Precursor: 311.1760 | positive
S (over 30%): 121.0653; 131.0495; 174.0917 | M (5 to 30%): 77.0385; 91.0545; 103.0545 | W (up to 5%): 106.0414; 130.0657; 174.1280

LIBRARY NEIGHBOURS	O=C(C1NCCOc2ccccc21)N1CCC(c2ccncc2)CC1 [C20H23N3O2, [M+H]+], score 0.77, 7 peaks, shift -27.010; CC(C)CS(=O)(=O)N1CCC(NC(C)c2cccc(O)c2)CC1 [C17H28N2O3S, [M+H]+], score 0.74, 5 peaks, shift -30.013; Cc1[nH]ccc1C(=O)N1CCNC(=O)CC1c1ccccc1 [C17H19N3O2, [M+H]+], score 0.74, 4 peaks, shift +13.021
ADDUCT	[M+H]+
FORMULA	C19H22N2O2
SMILES	COc1cccc(CN2CCNC(=O)CC2c2ccccc2)c1
NAME	1-[(3-methoxyphenyl)methyl]-7-phenyl-1,4-diazepan-5-one
INSTRUMENT	Bruker timsTOF Pro 2
COLLISION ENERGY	40 eV
CCS	176.2
